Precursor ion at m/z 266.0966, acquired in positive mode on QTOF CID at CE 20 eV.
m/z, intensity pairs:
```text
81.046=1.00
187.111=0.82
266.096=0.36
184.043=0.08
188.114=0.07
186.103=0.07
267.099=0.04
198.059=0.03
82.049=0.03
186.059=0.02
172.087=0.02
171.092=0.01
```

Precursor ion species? [M+H]+. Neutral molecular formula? C12H15N3O2S. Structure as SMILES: Cc1ccc(NCc2cc[nH]n2)cc1S(C)(=O)=O.
